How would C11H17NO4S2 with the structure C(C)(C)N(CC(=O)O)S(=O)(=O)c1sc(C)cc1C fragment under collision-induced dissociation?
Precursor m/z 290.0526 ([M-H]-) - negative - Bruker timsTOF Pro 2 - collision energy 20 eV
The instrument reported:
111.028 (52, C6H7S-), 154.010 (4), 174.990 (100, C6H7O2S2-), 232.047 (21, C9H14NO2S2-), 290.053 (11, C11H16NO4S2-)
